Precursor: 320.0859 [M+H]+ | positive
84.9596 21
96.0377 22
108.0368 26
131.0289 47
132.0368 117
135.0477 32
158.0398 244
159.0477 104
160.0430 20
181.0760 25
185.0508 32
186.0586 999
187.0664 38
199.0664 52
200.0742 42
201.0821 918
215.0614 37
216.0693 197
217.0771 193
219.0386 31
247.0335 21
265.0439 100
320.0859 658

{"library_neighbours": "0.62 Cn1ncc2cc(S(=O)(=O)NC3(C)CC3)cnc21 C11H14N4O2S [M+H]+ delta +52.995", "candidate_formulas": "C15H14FN3O2S (-1.4 ppm), C10H9N9O4 (+2.7 ppm), C10H17F3NO5P (-3.2 ppm); 35 CHNOPSFCl formulas within 5 ppm", "formula": "C15H14FN3O2S", "fragments": "265.0439 C12H10FN2O2S+, 219.0386 C11H8FN2S+, 201.0821 C12H10FN2+, 199.0664 C12H8FN2+, 187.0664 C11H8FN2+, 185.0508 C11H6FN2+, 158.0398 C10H5FN+", "groups": "aniline nitrogen, sulfonamide, benzene ring, pyridine, aryl fluoride", "smiles": "CCC1=NS(=O)(=O)c2cccnc2N1c1ccc(F)c(C)c1", "name": "3-ETHYL-4-(4-FLUORO-3-METHYLPHENYL)-4H-PYRIDO[2,3-E][1,2,4]THIADIAZINE 1,1-DIOXIDE", "instrument": "Orbitrap ID-X, MSn scans merged into one pseudo-MS2", "collision_energy": "stepped or merged NCE 20/40/45/60"}
